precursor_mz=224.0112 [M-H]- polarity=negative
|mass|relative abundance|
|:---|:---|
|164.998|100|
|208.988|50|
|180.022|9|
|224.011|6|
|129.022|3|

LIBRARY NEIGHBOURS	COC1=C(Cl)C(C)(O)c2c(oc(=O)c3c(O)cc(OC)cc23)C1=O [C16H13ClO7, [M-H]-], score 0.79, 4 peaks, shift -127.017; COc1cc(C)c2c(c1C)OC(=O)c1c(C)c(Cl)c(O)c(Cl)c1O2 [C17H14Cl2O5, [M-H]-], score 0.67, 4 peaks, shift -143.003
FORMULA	C10H8ClNO3
SMILES	O(C)c1cc2c(C(=O)O)c[nH]c2cc1Cl
INSTRUMENT	Orbitrap ID-X, MSn scans merged into one pseudo-MS2
COLLISION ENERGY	NCE 20/30/40/60 merged
